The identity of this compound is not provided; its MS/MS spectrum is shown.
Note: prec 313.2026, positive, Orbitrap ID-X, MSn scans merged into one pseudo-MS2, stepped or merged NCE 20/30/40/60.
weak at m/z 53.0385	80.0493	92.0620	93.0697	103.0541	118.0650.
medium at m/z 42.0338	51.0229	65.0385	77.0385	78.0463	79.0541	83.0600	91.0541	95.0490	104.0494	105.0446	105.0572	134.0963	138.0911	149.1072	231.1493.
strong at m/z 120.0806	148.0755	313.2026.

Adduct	[M+H]+
Neutral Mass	312.1950
Precursor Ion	C18H25N4O+
Fragments	148.0755 C9H10NO+; 120.0806 C8H10N+; 104.0494 C7H6N+; 77.0385 C6H5+; 42.0338 C2H4N+
Diagnostic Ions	77.0385 = phenyl
Formula	C18H24N4O
Rdbe	9
Groups	amide, aniline nitrogen, benzene ring, piperidine, pyrazole
Smiles	CN(C)c1cccc(C(=O)N2CCCCC2c2ccnn2C)c1
